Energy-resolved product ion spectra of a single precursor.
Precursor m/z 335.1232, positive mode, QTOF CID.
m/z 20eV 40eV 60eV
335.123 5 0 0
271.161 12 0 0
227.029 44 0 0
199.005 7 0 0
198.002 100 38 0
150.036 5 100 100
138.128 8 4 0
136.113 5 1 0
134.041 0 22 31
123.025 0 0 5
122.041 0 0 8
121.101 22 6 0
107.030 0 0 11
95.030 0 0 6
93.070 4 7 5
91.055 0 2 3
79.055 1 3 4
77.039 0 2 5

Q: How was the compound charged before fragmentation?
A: [M+H]+
Q: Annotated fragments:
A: 198.002 C8H5FNO2S+; 134.041 C8H5FN+; 121.101 C9H13+
Q: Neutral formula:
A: C17H19FN2O2S
Q: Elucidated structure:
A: O=S(=O)(c1c[nH]c2cccc(F)c12)N1CC2(CCC2)C1C1CC1
